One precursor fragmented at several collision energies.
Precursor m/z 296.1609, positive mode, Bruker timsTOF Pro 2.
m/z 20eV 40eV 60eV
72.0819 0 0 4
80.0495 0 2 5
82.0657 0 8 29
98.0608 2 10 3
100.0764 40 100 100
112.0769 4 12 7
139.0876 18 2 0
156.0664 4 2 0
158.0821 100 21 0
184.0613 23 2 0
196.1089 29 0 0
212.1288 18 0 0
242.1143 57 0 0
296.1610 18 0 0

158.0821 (C7H12NO3+) rules the low-energy spectrum, and 100.0764 (C5H10NO+) rules the high-energy one.
ADDUCT: [M+H]+
FORMULA: C14H21N3O4
SMILES: Cc1noc(C2C(C)OCCN2C(=O)COCC2CC2)n1
